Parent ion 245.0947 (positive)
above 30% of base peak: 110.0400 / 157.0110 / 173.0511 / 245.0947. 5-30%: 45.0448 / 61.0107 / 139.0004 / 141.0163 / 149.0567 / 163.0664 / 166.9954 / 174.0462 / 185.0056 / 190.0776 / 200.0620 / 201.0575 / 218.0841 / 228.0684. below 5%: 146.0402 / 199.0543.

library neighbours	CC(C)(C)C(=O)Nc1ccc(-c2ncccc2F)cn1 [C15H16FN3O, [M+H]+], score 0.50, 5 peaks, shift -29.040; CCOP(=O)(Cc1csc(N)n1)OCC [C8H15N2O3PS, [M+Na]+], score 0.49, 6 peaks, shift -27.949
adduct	[M+H]+
formula	C11H9FN6
neutral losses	H3N (ammonia) to 228.0684
class	Organoheterocyclic compounds > Pyrazolopyrimidines > Pyrazolo3,4-dpyrimidines
smiles	Nc1ncnc2n[nH]c(Nc3ccc(F)cc3)c12
instrument	Orbitrap ID-X
collision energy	45% (normalized)
